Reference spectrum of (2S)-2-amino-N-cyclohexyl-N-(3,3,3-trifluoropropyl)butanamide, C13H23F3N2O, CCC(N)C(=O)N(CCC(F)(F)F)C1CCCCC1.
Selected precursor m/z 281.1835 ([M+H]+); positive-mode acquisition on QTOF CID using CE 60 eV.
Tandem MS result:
major, 30-100%:
83.0858 [C6H11+]	114.0528 [C3H7F3N+]
moderate, 5-30%:
77.0198 [C3H3F2+]
minor, 0-5%:
115.0516	132.0580
Collision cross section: 164.1
